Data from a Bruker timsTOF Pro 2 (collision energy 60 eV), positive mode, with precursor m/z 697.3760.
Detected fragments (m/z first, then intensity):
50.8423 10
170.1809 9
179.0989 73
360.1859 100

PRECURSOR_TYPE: [2M+Na]+. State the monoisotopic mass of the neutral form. 337.1921. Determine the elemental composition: C18H28ClN3O. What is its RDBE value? 6. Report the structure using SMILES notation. CC(C)CN1CCC(NC(=O)NC(C)c2ccccc2Cl)CC1.
